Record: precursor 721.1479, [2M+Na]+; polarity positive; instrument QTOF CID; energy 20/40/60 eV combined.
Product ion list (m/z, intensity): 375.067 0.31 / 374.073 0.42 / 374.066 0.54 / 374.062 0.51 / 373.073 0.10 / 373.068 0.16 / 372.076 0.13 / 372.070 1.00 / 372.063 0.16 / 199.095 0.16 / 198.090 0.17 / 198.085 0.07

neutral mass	349.0790
formula	C16H20BrN3O
precursor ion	C32H40Br2N6NaO2+
smiles	Cc1ccc(NC(=O)CC(C)n2nc(C)c(Br)c2C)cc1
